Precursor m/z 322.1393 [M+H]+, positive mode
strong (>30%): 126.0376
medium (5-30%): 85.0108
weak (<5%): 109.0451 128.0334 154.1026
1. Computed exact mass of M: 321.1311
2. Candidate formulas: C18H24ClNS (+0.7 ppm), C8H22ClF2N7S (+1.9 ppm), C16H20FN3OS (+2.8 ppm), C19H19N3S (+6.4 ppm); 42 CHNOPSFCl formulas within 10 ppm
3. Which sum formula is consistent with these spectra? C16H20FN3OS
4. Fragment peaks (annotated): 126.0376 C6H8NS+, 109.0451 C7H6F+
5. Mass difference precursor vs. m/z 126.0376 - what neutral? C10H13FN2O
6. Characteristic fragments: 109.0451 = fluorobenzyl
7. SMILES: Fc1cccc(CCCNC(=O)NC(C)c2csc(C)n2)c1
8. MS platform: Bruker timsTOF Pro 2
9. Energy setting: 40 eV
10. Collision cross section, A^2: 168.8
